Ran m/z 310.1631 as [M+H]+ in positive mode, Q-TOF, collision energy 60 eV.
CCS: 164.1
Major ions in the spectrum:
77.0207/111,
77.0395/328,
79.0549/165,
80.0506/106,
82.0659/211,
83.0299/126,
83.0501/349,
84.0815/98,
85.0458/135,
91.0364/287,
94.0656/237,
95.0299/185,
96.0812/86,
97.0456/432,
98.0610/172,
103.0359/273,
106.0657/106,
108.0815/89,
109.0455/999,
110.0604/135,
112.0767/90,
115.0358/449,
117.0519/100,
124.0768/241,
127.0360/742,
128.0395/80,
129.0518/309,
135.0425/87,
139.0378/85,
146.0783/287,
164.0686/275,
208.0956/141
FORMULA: C14H22F3NO3
GROUPS: amide, alcohol, trifluoromethyl
SMILES: CCOCC1(C(=O)N2CCCC(O)(C(F)(F)F)CC2)CC1
